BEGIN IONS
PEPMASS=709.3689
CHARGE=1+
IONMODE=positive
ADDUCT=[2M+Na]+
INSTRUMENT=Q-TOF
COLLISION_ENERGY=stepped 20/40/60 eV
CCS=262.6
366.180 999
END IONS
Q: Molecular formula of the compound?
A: C19H25N3O3
